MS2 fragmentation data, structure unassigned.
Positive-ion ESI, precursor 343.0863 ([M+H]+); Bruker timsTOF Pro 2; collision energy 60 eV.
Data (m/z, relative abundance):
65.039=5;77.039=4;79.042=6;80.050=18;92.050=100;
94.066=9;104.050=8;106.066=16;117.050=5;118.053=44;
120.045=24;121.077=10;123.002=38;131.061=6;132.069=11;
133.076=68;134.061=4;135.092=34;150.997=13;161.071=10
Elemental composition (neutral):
C16H14N4O3S
Molecular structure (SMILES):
CN1C(=O)COC(c2nc(-c3ccsc3)no2)C1c1cccnc1
